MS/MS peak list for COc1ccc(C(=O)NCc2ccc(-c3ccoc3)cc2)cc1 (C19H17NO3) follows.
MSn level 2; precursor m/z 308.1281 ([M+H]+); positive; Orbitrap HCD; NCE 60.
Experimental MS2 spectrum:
128.062 ... 11
129.070 ... 4
135.044 ... 8
145.065 ... 2
157.065 ... 100
